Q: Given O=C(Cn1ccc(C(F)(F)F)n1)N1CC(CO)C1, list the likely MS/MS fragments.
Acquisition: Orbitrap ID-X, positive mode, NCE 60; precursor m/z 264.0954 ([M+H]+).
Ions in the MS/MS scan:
# +++ (30-100%)
149.032 [C5H4F3N2+]
# ++ (5-30%)
167.043 125.034 101.019 99.035 [C4H4FN2+] 70.065 [C4H8N+] 44.049 [C2H6N+] 42.034 [C2H4N+]
